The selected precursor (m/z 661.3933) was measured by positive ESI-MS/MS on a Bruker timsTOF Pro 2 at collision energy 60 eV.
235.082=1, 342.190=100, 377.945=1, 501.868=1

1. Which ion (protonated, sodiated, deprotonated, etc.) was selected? [2M+Na]+
2. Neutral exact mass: 319.2008
3. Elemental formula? C16H25N5O2
4. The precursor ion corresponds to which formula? C32H50N10NaO4+
5. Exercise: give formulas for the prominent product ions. 342.190 C16H25N5NaO2+
